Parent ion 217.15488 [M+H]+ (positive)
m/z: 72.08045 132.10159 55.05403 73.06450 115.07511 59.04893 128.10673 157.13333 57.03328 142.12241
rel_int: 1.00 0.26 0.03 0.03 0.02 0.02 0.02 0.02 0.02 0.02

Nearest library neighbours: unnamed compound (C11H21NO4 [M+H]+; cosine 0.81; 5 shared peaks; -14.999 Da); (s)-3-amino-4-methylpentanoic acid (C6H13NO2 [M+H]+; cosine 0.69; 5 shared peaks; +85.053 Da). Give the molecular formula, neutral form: C10H20N2O3. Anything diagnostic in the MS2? 72.08045 = valine immonium. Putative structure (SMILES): C(=O)(OC)C(NC(=O)C(C)CN)C(C)C. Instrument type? Orbitrap ID-X. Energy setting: 30% (normalized).
